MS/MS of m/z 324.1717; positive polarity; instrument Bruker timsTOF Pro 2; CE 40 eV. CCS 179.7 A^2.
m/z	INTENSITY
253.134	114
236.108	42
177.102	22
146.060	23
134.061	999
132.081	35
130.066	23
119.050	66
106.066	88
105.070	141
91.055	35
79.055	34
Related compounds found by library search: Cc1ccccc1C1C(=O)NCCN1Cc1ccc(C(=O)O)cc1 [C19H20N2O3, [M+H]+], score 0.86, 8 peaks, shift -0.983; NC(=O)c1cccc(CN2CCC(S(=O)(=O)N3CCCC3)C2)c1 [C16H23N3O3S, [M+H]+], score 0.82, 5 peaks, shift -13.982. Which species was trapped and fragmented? [M+H]+. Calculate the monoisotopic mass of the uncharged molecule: 323.1634. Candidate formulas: C10H23FN7O2P (+2.9 ppm), C19H21N3O2 (+3.2 ppm), C11H25N5O4S (+5.3 ppm), C9H25N9S2 (-9.3 ppm); 27 CHNOPSFCl formulas within 10 ppm. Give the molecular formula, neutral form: C19H21N3O2. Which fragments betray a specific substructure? 91.055 = benzyl/tropylium. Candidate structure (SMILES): Cc1ccccc1C1C(=O)NCCN1Cc1cccc(C(N)=O)c1. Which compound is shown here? 3-{[2-(2-methylphenyl)-3-oxopiperazin-1-yl]methyl}benzamide.
